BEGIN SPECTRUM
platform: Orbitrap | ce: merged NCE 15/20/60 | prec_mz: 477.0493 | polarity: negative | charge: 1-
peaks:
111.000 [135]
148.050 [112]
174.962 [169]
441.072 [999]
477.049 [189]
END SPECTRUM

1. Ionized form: [M+Cl]-
2. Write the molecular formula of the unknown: C21H21ClF2O4S
3. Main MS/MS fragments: 441.072 C21H20ClF2O4S-, 111.000 C6H4Cl-
4. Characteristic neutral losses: ClH (hydrogen chloride) to 441.072
5. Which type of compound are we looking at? Fatty Acyls / Fatty acids and conjugates
6. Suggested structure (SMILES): O=C(O)CCC1CCC(c2cc(F)ccc2F)(S(=O)(=O)c2ccc(Cl)cc2)CC1
